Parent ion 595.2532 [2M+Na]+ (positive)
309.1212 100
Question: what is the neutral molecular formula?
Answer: C16H18N2O3
Question: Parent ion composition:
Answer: C32H36N4NaO6+
Question: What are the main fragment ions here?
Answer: 309.1212 C16H18N2NaO3+
Question: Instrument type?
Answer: Bruker timsTOF Pro 2
Question: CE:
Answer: 40 eV
Question: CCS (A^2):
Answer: 236.8
